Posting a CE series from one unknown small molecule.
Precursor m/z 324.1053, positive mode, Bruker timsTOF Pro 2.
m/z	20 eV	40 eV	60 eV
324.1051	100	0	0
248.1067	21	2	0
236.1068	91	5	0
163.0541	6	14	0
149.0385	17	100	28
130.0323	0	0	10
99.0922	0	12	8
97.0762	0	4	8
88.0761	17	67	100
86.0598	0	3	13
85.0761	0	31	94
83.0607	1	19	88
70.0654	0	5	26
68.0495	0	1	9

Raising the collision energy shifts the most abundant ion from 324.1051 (C11H22N3O4S2+) to 88.0761 (C4H10NO+).
Adduct: [M+H]+
Fragments: 248.1067 C9H18N3O3S+; 236.1068 C8H18N3O3S+; 163.0541 C5H11N2O2S+; 149.0385 C4H9N2O2S+; 99.0922 C5H11N2+; 88.0761 C4H10NO+; 86.0598 C4H8NO+; 85.0761 C4H9N2+
Formula: C11H21N3O4S2
Smiles: CSCC(=O)N1CCN(S(=O)(=O)N2CCOCC2)CC1
Name: 2-(methylsulfanyl)-1-[4-(morpholine-4-sulfonyl)piperazin-1-yl]ethan-1-one
